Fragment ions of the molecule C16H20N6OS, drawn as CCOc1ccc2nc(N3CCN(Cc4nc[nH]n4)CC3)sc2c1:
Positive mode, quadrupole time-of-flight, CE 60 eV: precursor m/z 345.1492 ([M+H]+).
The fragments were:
Mass         INTENSITY    Ion
125.0058     26
152.0169     49           C7H6NOS+
166.0282     54
167.0282     39
179.0286     36           C8H7N2OS+
192.0358     46
193.0436     100          C9H9N2OS+
CCS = 187.6
